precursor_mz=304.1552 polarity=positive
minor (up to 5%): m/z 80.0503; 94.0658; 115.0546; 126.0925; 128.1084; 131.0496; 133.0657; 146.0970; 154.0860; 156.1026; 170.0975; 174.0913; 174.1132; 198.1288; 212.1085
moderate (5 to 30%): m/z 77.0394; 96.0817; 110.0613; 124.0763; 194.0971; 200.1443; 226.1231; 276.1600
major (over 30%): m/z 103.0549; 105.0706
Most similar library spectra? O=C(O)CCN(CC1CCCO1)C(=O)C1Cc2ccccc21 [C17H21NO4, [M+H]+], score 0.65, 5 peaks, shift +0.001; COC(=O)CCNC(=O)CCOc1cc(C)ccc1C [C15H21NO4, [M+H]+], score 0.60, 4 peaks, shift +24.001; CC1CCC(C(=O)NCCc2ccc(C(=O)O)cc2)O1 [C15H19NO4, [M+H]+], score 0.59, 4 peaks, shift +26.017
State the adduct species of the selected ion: [M+H]+
Formula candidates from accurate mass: C18H17N5 (-1.6 ppm), C17H21NO4 (+2.9 ppm), C8H20F3N7S (+8.7 ppm); 23 CHNOPSFCl formulas within 10 ppm
Neutral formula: C17H21NO4
Precursor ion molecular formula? C17H22NO4+
Neutral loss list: CO (carbon monoxide) to 276.1600
Count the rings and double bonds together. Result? 8
Assigned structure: COCC1(C(=O)O)CCCN(C(=O)C2Cc3ccccc32)C1
Instrument: Bruker timsTOF Pro 2
Collision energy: 40 eV
Collision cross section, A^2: 168.3
